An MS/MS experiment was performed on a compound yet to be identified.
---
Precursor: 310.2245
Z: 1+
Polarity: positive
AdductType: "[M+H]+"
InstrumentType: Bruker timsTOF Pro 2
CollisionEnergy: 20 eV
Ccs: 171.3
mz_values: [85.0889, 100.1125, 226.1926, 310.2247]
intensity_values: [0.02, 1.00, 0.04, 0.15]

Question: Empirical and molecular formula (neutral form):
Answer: C15H27N5O2
Question: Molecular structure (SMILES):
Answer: Cc1noc(C2CN(C(=O)C(C(C)C)N(C)C)CCN2C)n1
